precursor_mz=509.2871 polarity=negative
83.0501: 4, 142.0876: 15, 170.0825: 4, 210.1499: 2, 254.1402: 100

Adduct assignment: [2M-H]-. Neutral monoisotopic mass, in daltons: 255.1471. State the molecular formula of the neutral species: C13H21NO4. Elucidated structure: O=C(O)CC1CCN(C(=O)C2(O)CCCC2)CC1. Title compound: 2-[1-(1-hydroxycyclopentanecarbonyl)piperidin-4-yl]acetic acid. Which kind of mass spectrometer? Bruker timsTOF Pro 2. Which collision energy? stepped 20/40/60 eV. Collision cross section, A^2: 220.6.
